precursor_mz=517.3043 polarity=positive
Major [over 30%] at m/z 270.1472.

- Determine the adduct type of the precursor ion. [2M+Na]+
- Neutral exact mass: 247.1572
- Give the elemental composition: C15H21NO2
- Which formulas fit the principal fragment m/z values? 270.1472 C15H21NNaO2+
- Unsaturation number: 6
- Instrument: Bruker timsTOF Pro 2
- Collision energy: 20/40/60 eV combined
- Collision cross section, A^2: 243.1
